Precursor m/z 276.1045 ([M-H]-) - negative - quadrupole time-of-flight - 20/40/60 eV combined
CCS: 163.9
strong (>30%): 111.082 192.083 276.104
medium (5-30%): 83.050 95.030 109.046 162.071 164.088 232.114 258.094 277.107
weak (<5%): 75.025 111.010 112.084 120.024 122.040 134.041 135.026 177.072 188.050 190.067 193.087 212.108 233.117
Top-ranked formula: C15H16FNO3. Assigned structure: O=C(O)C1CC1C(=O)N(Cc1cccc(F)c1)C1CC1.
